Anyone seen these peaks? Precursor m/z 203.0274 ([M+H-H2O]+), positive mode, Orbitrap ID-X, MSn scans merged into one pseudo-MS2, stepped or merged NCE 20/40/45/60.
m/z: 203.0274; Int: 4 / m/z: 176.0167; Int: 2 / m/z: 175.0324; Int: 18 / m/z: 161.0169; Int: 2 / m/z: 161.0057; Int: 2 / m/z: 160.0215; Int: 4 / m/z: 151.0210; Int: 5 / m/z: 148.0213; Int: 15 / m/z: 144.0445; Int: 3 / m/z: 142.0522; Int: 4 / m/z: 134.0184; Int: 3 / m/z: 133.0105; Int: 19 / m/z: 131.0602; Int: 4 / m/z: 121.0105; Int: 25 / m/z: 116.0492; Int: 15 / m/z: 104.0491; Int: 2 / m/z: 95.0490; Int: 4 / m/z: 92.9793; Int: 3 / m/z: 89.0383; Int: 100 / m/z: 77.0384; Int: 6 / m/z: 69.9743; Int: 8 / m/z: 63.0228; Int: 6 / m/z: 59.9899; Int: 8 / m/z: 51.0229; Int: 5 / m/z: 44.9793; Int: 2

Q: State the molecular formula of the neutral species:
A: C10H8N2O2S
Q: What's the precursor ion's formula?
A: C10H7N2OS+
Q: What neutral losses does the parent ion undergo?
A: CO (carbon monoxide) to 175.0324
Q: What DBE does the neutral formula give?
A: 8
Q: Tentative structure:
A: Nc1nc(C(=O)O)c(-c2ccccc2)s1
